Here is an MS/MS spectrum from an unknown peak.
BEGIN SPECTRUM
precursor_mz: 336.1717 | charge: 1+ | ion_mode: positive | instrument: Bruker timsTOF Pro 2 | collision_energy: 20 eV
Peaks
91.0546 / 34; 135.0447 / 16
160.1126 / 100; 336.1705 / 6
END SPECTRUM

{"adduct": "[M+H]+", "neutral_mass": "335.1634", "diagnostic_ions": "91.0546 = benzyl/tropylium", "formula": "C20H21N3O2", "groups": "methoxy; tertiary amine; benzene ring", "smiles": "COc1ccc(-c2nc(CN(Cc3ccccc3)C3CC3)no2)cc1"}
